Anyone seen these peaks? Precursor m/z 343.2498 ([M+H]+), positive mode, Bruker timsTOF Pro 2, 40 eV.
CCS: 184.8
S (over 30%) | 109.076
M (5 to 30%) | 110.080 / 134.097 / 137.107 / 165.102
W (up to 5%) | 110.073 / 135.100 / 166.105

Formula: C20H30N4O
Rdbe: 8
Name: 3-(3,5-dimethyl-1H-pyrazol-4-yl)-N-[2-(dimethylamino)-2-(4-methylphenyl)ethyl]-2-methylpropanamide
Smiles: Cc1ccc(C(CNC(=O)C(C)Cc2c(C)n[nH]c2C)N(C)C)cc1
